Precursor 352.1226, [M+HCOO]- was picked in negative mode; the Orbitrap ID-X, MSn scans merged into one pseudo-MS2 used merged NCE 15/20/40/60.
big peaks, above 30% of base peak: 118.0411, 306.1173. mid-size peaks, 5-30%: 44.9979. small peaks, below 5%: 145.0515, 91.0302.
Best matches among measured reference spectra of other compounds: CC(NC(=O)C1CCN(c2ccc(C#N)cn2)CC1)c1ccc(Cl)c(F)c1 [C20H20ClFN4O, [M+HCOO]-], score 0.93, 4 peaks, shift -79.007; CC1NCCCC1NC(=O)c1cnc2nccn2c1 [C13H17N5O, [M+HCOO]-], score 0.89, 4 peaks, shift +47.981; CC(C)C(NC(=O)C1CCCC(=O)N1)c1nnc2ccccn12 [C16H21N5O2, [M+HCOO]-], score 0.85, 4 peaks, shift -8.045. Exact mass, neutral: 307.1245. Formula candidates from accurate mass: C14H15F2N5O (-0.2 ppm), C9H21N7OS2 (-1.6 ppm), C13H19F2NO5 (+4.1 ppm); 15 CHNOPSFCl formulas within 5 ppm. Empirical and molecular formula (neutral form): C14H15F2N5O. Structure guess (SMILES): O=C(NC1CCC(F)(F)CC1)c1cccnc1-n1cncn1.
